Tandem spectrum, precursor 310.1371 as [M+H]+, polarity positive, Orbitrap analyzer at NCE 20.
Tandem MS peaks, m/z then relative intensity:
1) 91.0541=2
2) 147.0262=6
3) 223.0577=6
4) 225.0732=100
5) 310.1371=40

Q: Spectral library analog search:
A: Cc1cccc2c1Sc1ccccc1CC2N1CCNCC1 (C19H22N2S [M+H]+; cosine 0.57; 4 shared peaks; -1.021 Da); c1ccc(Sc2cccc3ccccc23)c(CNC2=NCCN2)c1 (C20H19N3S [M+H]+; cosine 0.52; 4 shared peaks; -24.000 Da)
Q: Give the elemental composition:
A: C18H19N3S
Q: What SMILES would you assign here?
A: c1ccc2c(c1)CSc1ccccc1C2CNC1=NCCN1
